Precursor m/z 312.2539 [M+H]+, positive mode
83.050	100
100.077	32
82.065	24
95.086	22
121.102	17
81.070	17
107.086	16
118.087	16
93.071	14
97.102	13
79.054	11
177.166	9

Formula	C18H33NO3
Fragments	121.102 C9H13+; 100.077 C5H10NO+; 95.086 C7H11+; 83.050 C5H7O+; 82.065 C5H8N+
Groups	amide, alcohol
Smiles	CCC(C)(C)C1CCC(CC(=O)NCC2(O)CCOC2)CC1
Name	N-[(3-hydroxyoxolan-3-yl)methyl]-2-[4-(2-methylbutan-2-yl)cyclohexyl]acetamide
Instrument	Bruker timsTOF Pro 2
Collision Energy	40 eV
Ccs	187.4
